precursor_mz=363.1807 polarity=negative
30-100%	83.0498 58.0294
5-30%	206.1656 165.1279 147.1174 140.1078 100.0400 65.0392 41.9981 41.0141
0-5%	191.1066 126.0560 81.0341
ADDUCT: [M+Cl]-
FORMULA: C15H28N4O4
FRAGMENTS: 206.1656 C12H20N3-; 165.1279 C11H17O-; 140.1078 C8H14NO-; 83.0498 C5H7O-; 81.0341 C5H5O-; 58.0294 C2H4NO-; 41.9981 CNO-; 41.0141 CHN2-
CLASS: Organic acids and derivatives > Carboxylic acids and derivatives > Amino acids, peptides, and analogues
SMILES: CCC(CC)C(NC(C)=O)C1C(N=C(N)N)CC(C(=O)O)C1O
NAME: Peramivir
INSTRUMENT: Orbitrap ID-X
COLLISION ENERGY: 60% (normalized)
